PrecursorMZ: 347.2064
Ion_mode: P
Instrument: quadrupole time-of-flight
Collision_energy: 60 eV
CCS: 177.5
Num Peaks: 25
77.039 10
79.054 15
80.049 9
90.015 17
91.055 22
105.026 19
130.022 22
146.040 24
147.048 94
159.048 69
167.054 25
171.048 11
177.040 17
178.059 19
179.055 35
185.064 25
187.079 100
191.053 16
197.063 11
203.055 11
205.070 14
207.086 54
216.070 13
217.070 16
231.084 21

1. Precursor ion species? [M+H]+
2. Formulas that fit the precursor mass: C18H34O2S2 (-2.6 ppm), C16H25F3N4O (+3.1 ppm), C13H29F3N4OS (-6.6 ppm), C21H30O2S (+7.1 ppm); 30 CHNOPSFCl formulas within 10 ppm
3. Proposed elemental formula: C16H25F3N4O
4. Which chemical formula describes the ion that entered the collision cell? C16H26F3N4O+
5. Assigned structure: CC(C)Cn1c(CC(F)(F)F)nnc1N1CC(C)OC2(CCC2)C1
